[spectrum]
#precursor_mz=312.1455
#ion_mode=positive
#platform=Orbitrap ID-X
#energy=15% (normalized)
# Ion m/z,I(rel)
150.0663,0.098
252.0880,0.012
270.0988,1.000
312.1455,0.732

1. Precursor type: [M+H]+
2. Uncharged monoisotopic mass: 311.1382
3. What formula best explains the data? C16H17N5O2
4. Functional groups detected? amide; furan; pyrazole; pyrimidine
5. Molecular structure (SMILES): CC(C)n1nc(-c2ccco2)cc1NC(=O)Cc1cncnc1
